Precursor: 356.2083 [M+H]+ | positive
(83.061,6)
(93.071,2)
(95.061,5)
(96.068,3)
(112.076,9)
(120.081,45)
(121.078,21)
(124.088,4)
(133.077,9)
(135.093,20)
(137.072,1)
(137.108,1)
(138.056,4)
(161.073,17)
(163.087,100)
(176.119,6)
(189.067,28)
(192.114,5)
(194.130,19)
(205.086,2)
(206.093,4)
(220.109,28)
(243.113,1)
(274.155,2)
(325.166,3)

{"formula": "C19H25N5O2", "smiles": "Cc1cc(C)c(CNC(=O)C2CCC(=O)N(C)C2c2nccn2C)cn1", "instrument": "Bruker timsTOF Pro 2", "collision_energy": "40 eV", "ccs": "182.0"}
